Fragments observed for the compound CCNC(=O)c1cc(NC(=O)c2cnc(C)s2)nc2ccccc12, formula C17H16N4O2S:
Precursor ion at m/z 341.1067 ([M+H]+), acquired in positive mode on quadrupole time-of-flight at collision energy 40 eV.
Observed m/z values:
126.001:100[C5H4NOS+] 98.006:96[C4H4NS+] 100.022:30[C4H6NS+] 242.093:12[C13H12N3O2+] 199.087:12[C12H11N2O+] 128.050:12[C9H6N+] 217.097:6 216.114:5[C12H14N3O+]
